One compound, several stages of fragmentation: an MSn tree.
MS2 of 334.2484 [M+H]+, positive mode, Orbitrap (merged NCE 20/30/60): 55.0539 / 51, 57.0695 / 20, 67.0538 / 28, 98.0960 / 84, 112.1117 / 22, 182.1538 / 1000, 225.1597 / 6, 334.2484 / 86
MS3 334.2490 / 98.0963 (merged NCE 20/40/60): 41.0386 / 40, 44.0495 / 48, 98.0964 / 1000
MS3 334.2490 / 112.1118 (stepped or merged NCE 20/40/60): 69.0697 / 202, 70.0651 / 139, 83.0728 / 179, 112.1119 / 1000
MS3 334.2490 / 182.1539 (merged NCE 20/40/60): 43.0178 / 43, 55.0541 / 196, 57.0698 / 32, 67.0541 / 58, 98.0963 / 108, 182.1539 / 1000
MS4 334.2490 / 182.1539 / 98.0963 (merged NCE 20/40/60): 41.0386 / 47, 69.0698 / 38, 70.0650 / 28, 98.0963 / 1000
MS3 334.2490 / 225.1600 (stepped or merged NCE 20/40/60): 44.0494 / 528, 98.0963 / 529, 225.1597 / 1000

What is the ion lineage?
C19H32N3O2+, minus C13H20N2O2 gives C6H12N+
C19H32N3O2+, minus C12H18N2O2 gives C7H14N+
C19H32N3O2+, minus C8H12N2O gives C11H20NO+, minus C5H8O gives C6H12N+
1. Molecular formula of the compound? C19H31N3O2
2. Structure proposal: c1(C(C)(C)C)ccc(OCC2CCN(CC3CCOC3)CC2)nn1
